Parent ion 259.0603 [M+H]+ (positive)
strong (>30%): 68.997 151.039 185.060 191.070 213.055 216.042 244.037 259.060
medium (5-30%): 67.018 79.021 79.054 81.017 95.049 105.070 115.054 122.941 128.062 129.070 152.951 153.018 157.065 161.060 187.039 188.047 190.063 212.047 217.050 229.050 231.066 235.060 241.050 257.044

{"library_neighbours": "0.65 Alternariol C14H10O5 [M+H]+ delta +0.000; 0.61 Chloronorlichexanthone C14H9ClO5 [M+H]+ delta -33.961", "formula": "C14H10O5", "groups": "phenol, benzene ring", "smiles": "Oc1cc(O)c2c(=O)c3c(C)cc(O)cc3oc2c1", "name": "Norlichexanthone", "reported_from": "Penicillium griseofulvum, Penicillium concentricum, Penicillium canescens", "instrument": "Orbitrap ID-X", "collision_energy": "NCE 60%"}
